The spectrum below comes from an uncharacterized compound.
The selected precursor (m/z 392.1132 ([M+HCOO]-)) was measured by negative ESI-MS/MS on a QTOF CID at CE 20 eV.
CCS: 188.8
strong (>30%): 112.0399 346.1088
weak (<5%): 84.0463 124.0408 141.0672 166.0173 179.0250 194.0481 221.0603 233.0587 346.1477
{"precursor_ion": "C17H19ClN5O4-", "formula": "C16H18ClN5O2", "rdbe": "10", "groups": "amide, lactam, nitrile, pyridine, aryl chloride", "smiles": "CNC(=O)C1CC(=O)N(C2CN(c3ncc(Cl)c(C)c3C#N)C2)C1"}
